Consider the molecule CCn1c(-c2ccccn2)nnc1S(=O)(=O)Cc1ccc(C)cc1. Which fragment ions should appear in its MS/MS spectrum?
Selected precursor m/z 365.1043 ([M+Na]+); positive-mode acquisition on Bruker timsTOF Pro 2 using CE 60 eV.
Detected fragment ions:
strong (>30%): 105.070 [C8H9+]
medium (5-30%): 77.039 [C6H5+] 78.033 [C5H4N+] 79.054 [C6H7+] 103.054 [C8H7+]
weak (<5%): 107.077
Collision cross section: 183.5
